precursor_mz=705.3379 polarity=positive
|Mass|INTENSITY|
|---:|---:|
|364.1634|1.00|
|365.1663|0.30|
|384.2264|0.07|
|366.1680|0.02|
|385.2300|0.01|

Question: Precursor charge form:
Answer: [2M+Na]+
Question: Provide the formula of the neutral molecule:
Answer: C19H23N3O3
Question: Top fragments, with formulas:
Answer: 364.1634 C19H23N3NaO3+
Question: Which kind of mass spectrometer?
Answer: Bruker timsTOF Pro 2
Question: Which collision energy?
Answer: stepped 20/40/60 eV
Question: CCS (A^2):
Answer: 260.6
